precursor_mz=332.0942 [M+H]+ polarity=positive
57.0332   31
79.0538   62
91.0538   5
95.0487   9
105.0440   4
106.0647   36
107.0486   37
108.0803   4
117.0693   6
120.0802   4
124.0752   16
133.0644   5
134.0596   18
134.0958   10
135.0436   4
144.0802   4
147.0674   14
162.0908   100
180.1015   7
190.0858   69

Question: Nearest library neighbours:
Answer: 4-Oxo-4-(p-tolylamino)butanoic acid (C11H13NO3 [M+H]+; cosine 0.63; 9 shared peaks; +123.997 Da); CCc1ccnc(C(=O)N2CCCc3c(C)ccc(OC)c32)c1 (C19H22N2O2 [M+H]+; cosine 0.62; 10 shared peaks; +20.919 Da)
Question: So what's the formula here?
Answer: C17H17NO4S
Question: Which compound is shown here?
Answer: 2-oxo-2-(2-thienyl)ethyl 4-methyl-3-(propionylamino)benzoate
Question: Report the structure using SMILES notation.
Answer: CCC(=O)Nc1cc(C(=O)OCC(=O)c2cccs2)ccc1C
Question: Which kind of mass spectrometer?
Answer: Orbitrap ID-X
Question: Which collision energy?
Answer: NCE 60
